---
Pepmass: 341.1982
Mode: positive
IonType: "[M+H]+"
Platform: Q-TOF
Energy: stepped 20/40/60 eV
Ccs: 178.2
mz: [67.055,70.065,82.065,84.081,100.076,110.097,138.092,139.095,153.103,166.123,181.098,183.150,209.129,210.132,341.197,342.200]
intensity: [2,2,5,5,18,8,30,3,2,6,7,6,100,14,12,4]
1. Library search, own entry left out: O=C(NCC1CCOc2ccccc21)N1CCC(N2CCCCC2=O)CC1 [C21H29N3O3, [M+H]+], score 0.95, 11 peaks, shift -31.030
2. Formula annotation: C19H24N4O2
3. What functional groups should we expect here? lactam; nitrile; urea; benzene ring; piperidine
4. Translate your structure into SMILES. C1CN(C(=O)NCc2cccc(C#N)c2)CCC1N1CCCCC1=O
5. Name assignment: N-[(3-cyanophenyl)methyl]-2-oxo-[1,4'-bipiperidine]-1'-carboxamide
